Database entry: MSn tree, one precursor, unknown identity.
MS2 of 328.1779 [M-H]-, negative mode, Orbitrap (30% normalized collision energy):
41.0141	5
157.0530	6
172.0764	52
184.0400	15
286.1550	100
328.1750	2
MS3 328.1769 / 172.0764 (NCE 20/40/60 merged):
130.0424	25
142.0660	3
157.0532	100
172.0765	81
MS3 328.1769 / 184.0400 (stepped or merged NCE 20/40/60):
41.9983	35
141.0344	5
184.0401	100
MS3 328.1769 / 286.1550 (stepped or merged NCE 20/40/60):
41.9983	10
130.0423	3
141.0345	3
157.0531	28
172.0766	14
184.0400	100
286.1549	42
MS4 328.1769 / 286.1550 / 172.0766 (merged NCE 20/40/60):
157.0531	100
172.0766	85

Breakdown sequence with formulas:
C17H22N5O2-, minus C6H12N4O gives C11H10NO-
C17H22N5O2-, minus C6H16N4 gives C11H6NO2-
C17H22N5O2-, minus CH2N2 gives C16H20N3O2-, minus C5H10N2O gives C11H10NO-
Q: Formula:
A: C17H23N5O2
Q: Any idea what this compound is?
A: H-Arg-4MbetaNA
Q: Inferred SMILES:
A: c1(OC)cc(NC(=O)C(N)CCCN=C(N)N)cc2ccccc12
